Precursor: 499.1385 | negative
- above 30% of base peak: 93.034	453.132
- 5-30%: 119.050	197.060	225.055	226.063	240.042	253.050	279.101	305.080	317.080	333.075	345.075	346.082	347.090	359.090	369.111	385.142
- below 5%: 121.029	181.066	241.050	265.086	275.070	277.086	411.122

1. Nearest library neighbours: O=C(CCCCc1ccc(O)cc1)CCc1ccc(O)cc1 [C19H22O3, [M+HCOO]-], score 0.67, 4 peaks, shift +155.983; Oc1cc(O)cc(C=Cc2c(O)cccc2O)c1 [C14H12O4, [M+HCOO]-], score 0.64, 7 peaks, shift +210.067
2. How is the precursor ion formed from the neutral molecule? [M+HCOO]-
3. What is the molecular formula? C28H22O6
4. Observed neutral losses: CH2O2 (formic acid from the adduct) to 453.132
5. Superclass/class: Phenylpropanoids and polyketides > 2-arylbenzofuran flavonoids
6. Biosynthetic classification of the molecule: Shikimates and Phenylpropanoids; Stilbenoids
7. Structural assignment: Oc1ccc(C=Cc2cc(O)cc3c2C(c2cc(O)cc(O)c2)C(c2ccc(O)cc2)O3)cc1
8. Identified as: Epsilon-viniferin
9. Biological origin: Vitis vinifera, Gnetum parvifolium, Vitis heyneana, among others
10. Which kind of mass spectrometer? Orbitrap ID-X, MSn scans merged into one pseudo-MS2
11. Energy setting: stepped or merged NCE 15/20/40/60
